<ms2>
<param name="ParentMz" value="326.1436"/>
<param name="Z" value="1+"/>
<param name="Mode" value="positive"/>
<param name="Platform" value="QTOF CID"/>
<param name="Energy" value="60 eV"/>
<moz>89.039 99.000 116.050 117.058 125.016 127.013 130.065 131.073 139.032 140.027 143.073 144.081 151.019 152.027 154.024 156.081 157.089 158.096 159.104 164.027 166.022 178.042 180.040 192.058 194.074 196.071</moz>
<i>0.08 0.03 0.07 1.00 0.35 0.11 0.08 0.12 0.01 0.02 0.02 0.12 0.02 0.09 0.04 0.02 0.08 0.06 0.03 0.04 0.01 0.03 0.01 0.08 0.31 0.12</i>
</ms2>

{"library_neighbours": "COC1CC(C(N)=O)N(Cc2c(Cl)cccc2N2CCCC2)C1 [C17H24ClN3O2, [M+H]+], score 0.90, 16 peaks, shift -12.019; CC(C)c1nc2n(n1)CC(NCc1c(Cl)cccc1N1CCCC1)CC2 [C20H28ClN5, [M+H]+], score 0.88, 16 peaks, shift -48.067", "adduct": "[M+H]+", "formula": "C16H21ClFN3O", "diagnostic_ions": "125.016 = chlorobenzyl", "smiles": "NC(=O)C1CC(F)CN1Cc1c(Cl)cccc1N1CCCC1"}
